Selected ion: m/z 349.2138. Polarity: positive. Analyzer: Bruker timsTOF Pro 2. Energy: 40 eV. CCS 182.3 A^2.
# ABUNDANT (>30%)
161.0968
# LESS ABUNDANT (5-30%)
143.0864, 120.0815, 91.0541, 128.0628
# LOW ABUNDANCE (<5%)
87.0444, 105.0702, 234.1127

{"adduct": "[M+H]+", "formula": "C19H28N2O4", "smiles": "CN(CC(=O)O)CC1CN(C(=O)c2ccccc2C(C)(C)C)CCO1"}
